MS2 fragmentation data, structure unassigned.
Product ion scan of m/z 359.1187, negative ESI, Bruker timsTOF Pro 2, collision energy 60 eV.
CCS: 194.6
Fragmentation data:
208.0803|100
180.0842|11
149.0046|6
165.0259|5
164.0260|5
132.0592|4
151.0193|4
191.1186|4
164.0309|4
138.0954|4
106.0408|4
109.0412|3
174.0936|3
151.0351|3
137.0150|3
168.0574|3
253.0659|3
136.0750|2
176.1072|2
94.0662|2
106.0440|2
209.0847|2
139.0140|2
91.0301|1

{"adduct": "[M-H]-", "precursor_ion": "C17H19N4O3S-", "formula": "C17H20N4O3S", "rdbe": "10", "smiles": "Cn1cc(-c2ncc(C(=O)N3C(C(=O)O)CC4CCCCC43)s2)cn1"}
